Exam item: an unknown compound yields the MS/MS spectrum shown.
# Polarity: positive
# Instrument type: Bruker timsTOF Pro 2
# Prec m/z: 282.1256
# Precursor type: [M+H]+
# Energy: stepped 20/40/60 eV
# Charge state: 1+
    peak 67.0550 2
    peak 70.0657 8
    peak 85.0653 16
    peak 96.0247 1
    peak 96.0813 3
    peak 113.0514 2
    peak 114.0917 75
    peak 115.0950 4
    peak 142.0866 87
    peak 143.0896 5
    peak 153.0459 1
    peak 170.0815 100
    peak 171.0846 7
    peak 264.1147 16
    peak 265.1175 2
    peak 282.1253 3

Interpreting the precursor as [M+H]+ gives M = 282.1256 - 1.0073, i.e. 281.1183 Da.
Candidates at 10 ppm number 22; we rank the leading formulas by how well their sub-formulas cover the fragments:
C14H20NO3P +0.9 ppm, 91%
C13H16FN3O3 +2.7 ppm, 91%
C10H20FN3O3S -9.3 ppm, 88%
Fragment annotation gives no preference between C13H16FN3O3 and C14H20NO3P; C13H16FN3O3 is the formula (+2.7 ppm, RDBE 7).
The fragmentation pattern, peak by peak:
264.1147 C13H15FN3O2+, loss of water (H2O)
170.0815 C8H12NO3+, loss of C5H5FN2
142.0866 C7H12NO2+, loss of C6H5FN2O
114.0917 C6H12NO+, loss of C7H5FN2O2
85.0653 C5H9O+, loss of C8H8FN3O2
Candidate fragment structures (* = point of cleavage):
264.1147 *C1CCCCN(CC(=O)Nc2ccc(F)cn2)C1=O
170.0815 *C(=O)CN1CCCCC(O)C1=O
142.0866 *CN1CCCCC(O)C1=O
85.0653 *CCCCC(*)O
The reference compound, O=C(CN1CCCCC(O)C1=O)Nc1ccc(F)cn1, has the formula C13H16FN3O3.
